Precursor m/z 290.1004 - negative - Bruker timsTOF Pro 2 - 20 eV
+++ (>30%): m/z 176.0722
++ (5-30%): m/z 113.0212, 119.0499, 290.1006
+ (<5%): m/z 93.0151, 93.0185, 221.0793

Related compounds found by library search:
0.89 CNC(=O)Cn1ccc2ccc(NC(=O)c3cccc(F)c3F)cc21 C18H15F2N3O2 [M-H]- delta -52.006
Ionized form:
[M-H]-
Identify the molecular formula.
C16H15F2NO2
Deduced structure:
O=C(NCCCc1ccc(O)cc1)c1ccc(F)cc1F
